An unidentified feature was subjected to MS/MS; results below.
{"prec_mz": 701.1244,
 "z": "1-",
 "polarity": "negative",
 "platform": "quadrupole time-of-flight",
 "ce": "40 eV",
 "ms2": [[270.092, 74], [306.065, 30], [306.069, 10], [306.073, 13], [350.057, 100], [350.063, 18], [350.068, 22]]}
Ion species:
[2M-H]-
Deduce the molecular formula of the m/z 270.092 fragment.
C19H12NO-
Neutral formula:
C20H14ClNO3
Tentative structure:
O=C(O)c1cc(NC(=O)c2ccccc2-c2ccccc2)ccc1Cl
